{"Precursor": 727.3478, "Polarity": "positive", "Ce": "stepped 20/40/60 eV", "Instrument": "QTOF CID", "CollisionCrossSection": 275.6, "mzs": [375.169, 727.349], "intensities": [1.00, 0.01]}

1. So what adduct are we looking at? [2M+Na]+
2. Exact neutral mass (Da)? 352.1787
3. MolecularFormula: C21H24N2O3
4. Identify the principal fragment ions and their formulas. 375.169 C21H24N2NaO3+
